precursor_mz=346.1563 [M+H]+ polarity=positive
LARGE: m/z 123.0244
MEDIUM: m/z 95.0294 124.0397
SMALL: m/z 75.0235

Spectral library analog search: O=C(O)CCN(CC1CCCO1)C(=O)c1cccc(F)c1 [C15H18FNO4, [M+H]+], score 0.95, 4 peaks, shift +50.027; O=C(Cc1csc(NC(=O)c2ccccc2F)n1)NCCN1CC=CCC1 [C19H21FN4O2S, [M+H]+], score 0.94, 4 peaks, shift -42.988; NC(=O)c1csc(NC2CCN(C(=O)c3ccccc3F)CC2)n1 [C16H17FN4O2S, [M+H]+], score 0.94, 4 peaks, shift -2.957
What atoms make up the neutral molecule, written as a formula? C18H20FN3O3
Proposed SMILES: Fc1ccc(C(=O)N2CCCN(C(=O)c3ncoc3CC)CC2)cc1
MS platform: Bruker timsTOF Pro 2
Energy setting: 40 eV
CCS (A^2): 178.0
